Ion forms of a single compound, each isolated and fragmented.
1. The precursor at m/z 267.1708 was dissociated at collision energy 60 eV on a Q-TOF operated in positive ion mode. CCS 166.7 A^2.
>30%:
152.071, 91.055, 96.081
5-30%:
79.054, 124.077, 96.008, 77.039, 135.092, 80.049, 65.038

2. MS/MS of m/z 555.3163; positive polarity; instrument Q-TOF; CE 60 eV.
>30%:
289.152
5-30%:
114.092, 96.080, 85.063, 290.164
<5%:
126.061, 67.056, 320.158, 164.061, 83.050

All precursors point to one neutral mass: 266.1635 from 267.1708 as [M+H]+; 266.1635 from 555.3163 as [2M+Na]+.
Question: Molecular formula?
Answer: C14H22N2O3
Question: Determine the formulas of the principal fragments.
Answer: from the [M+H]+ precursor, 152.071 C8H10NO2+; 124.077 C7H10NO+; 96.081 C6H10N+; 96.008 C4H2NO2+; 79.054 C6H7+
Question: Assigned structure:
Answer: CN(C(=O)c1cc(C(C)(C)C)on1)C1CCCC1O
